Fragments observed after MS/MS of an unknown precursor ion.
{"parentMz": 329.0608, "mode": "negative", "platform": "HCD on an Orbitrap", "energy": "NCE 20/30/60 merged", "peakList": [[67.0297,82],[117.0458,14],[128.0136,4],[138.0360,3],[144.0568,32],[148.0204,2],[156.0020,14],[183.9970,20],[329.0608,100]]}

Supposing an [M-H]- ion, M works out to 329.0608 + 1.0073 = 330.0681 Da.
Taking C16H12ClFN4O from the 46 candidates at 5 ppm (-0.9 ppm error, RDBE 12).
Reading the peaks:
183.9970 C8H4ClFNO-, loss of C8H7N3
156.0020 C7H4ClFN-, loss of C9H7N3O
144.0568 C8H6N3-, loss of C8H5ClFNO
128.0136 C8H2NO-, loss of C8H9ClFN3
117.0458 C7H5N2-, loss of C9H6ClFN2O
67.0297 C3H3N2-, loss of C13H8ClFN2O
Give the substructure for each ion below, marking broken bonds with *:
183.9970 *C(=O)NCc1ccc(F)c(Cl)c1
156.0020 *NCc1ccc(F)c(Cl)c1
144.0568 *c1ccc(-n2cccn2)nc1
67.0297 *n1cccn1
Formula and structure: C16H12ClFN4O; O=C(NCc1ccc(F)c(Cl)c1)c1ccc(-n2cccn2)nc1
